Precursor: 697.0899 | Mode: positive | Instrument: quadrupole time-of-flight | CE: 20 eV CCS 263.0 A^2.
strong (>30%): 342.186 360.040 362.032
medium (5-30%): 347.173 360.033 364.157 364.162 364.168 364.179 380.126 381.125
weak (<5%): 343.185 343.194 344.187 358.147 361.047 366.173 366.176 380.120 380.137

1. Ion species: [2M+Na]+
2. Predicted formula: C14H13Cl2N5O
